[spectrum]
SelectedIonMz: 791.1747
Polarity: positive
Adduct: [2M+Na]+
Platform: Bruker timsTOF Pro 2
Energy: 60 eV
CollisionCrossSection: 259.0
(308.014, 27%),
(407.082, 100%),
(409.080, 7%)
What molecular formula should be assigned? C15H20N4O4S2.
